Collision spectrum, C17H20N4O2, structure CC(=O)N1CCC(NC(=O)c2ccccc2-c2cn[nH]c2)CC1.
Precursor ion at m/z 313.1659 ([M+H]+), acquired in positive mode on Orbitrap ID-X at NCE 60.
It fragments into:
(89.038) 10 (C7H5+)
(115.054) 3
(116.049) 35 (C8H6N+)
(134.060) 8 (C8H8NO+)
(143.060) 13 (C9H7N2+)
(144.044) 5 (C9H6NO+)
(153.044) 30 (C10H5N2+)
(171.055) 100 (C10H7N2O+)
